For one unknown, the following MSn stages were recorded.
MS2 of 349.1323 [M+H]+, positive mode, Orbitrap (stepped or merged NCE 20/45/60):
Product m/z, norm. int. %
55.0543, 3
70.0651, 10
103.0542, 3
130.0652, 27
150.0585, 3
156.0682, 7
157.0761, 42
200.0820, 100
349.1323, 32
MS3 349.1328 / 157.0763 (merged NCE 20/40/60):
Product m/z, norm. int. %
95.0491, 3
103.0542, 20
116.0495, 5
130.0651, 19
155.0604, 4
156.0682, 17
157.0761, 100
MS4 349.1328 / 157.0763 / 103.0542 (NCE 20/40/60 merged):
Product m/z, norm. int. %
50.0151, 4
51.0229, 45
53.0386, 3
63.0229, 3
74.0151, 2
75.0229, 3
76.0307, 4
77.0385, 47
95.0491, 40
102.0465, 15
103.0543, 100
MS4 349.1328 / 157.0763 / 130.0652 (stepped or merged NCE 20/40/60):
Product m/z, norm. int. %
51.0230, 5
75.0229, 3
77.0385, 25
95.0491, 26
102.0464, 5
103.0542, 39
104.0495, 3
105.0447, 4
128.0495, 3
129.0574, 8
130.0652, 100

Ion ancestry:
C16H21N4O3S+, minus C6H12N2O3S gives C10H9N2+, minus C2H2N2 gives C8H7+
C16H21N4O3S+, minus C6H12N2O3S gives C10H9N2+, minus CHN gives C9H8N+
FORMULA: C16H20N4O3S
SMILES: CN(C(=O)NCc1ccccc1-n1ccnc1)C1CCS(=O)(=O)C1
